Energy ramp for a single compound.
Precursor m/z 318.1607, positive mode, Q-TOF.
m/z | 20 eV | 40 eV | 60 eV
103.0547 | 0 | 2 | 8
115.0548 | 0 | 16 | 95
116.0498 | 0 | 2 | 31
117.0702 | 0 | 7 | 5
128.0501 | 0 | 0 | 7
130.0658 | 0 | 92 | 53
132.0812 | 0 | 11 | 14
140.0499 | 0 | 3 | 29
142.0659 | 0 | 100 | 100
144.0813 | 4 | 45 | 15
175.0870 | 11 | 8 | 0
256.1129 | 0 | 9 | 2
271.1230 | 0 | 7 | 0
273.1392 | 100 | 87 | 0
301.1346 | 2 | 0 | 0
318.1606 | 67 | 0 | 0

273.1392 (C19H17N2+) rules the low-energy spectrum, and 142.0659 (C10H8N+) rules the high-energy one.
By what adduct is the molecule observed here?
[M+H]+
Elemental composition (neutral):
C20H19N3O
Structure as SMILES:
NC(=O)C1c2ccccc2CCN1Cc1ccc2ccccc2n1
